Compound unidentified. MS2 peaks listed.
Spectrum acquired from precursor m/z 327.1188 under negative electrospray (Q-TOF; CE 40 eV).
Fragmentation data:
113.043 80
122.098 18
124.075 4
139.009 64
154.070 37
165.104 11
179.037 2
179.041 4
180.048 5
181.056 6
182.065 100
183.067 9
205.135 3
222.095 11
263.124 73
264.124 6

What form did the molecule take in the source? [M-H]-. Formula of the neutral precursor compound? C15H21FN2O3S. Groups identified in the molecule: carboxylic acid; amide; pyrrolidine; thiazole. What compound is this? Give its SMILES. Cc1nc(CC(C)C)c(C(=O)N2CCC(CF)(C(=O)O)C2)s1.
